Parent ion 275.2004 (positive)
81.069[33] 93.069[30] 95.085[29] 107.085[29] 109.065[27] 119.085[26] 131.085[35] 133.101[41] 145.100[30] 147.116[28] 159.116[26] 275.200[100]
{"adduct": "[M+H-H2O]+", "neutral_mass": "292.2038", "candidate_formulas": "C18H28O3 (-0.5 ppm), C13H29ClN4O (+2.4 ppm), C11H25FN6O2 (+4.7 ppm); 7 CHNOPSFCl formulas within 5 ppm", "formula": "C18H28O3", "fragments": "133.101 C10H13+; 131.085 C10H11+; 81.069 C6H9+", "instrument": "Orbitrap ID-X", "collision_energy": "30% (normalized)"}
